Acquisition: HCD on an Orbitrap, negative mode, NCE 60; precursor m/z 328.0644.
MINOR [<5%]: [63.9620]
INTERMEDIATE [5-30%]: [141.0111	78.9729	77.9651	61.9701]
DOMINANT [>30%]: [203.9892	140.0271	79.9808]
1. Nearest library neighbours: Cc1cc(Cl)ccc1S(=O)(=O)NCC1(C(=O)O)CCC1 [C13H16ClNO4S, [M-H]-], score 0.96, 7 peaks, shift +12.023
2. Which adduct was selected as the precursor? [M-H]-
3. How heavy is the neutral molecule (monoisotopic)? 329.0713
4. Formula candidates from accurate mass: C12H16ClN5O2S (+1.1 ppm), C18H8FN5O (+1.2 ppm), C21H7N5 (+4.7 ppm); 35 CHNOPSFCl formulas within 5 ppm
5. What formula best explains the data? C12H16ClN5O2S
6. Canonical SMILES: Cc1cc(S(=O)(=O)NCc2nc(N(C)C)n[nH]2)ccc1Cl
7. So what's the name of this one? 4-chloro-N-{[5-(dimethylamino)-4H-1,2,4-triazol-3-yl]methyl}-3-methylbenzene-1-sulfonamide
